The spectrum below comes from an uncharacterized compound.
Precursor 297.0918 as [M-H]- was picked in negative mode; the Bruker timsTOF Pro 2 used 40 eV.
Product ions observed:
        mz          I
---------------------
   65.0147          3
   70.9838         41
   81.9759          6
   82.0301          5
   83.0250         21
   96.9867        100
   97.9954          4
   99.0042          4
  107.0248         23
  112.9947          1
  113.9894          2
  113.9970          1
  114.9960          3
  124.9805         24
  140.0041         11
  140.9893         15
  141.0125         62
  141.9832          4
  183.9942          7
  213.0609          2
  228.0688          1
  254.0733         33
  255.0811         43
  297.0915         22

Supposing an [M-H]- ion, M works out to 297.0918 + 1.0073 = 298.0991 Da.
Mass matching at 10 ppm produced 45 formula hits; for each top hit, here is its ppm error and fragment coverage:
C13H18N2O4S +1.2 ppm, 88%
C11H20F2N2OS2 +1.9 ppm, 80%
C10H19FN2O5S -2.7 ppm, 83%
C8H19ClN6O2S +4.0 ppm, 82%
Taking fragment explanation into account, C13H18N2O4S ranks highest (+1.2 ppm; RDBE 6).
Fragments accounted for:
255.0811 C11H15N2O3S-, loss of ketene (C2H2O)
254.0733 C11H14N2O3S-, loss of C2H3O
141.0125 C5H5N2OS-, loss of C8H12O3
124.9805 C4HN2OS-, loss of C9H16O3
96.9867 C3HN2S-, loss of C10H16O4
Each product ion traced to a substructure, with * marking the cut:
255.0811 *Nc1nc(C(=O)OC2CCCCC2OC)cs1
254.0733 *Nc1nc(C(=O)OC2CCCCC2OC)cs1
141.0125 *c1csc(NC(C)=O)n1
96.9867 *Nc1nc(*)cs1
ID: COC1CCCCC1OC(=O)c1csc(NC(C)=O)n1  FORMULA: C13H18N2O4S
